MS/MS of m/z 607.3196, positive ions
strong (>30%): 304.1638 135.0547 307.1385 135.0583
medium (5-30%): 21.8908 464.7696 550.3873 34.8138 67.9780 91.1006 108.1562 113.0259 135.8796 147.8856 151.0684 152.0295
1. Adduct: [2M+H]+
2. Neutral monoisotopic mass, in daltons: 303.1558
3. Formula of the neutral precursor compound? C14H20F3N3O
4. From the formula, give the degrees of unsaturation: 5
5. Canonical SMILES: CC(C)(C)CC(NC(=O)c1cc(C2CC2)[nH]n1)C(F)(F)F
6. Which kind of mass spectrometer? Bruker timsTOF Pro 2
7. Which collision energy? 20/40/60 eV combined
8. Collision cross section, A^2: 242.7
